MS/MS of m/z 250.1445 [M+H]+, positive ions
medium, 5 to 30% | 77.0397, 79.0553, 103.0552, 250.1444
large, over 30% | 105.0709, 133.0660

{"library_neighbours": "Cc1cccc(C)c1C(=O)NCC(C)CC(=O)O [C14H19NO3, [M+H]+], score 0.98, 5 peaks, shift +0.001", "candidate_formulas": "C7H19N7OS (+0.2 ppm), C11H20FNO4 (-1.7 ppm), C14H19NO3 (+2.9 ppm), C9H20ClN5O (+6.4 ppm), C12H16FN5 (-7.0 ppm); 8 CHNOPSFCl formulas within 10 ppm", "formula": "C14H19NO3", "precursor_ion": "C14H20NO3+", "groups": "amide; alcohol; benzene ring", "smiles": "Cc1cc(C)cc(C(=O)NCC2COCC2O)c1", "instrument": "Bruker timsTOF Pro 2", "collision_energy": "20/40/60 eV combined", "ccs": "160.1"}
